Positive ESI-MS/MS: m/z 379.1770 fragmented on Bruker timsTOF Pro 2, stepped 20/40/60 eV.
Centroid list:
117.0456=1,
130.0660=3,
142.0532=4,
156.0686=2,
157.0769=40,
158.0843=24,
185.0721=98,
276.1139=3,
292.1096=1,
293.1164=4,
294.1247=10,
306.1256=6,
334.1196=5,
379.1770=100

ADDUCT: [M+H]+
FORMULA: C21H22N4O3
SMILES: CCNC(=O)COc1ccc(NC(=O)c2ccc3nc(C)c(C)nc3c2)cc1
